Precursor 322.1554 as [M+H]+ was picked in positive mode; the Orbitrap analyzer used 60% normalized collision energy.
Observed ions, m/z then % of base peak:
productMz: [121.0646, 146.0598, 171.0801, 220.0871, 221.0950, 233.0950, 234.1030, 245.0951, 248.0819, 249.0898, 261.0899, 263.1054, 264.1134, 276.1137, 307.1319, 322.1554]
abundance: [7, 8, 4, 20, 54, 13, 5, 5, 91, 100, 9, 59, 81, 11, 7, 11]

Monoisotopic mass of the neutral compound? 321.1477. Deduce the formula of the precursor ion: C19H20N3O2+. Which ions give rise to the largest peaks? 264.1134 C16H14N3O+, 248.0819 C15H10N3O+, 220.0871 C14H10N3+. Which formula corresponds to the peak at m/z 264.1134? C16H14N3O+. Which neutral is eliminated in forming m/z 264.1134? C3H6O. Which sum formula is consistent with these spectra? C19H19N3O2. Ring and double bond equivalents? 12. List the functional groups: alcohol, methoxy, benzene ring, imidazole. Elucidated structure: COc1ccc(-c2cn3c4ccccc4nc3n2CCCO)cc1.
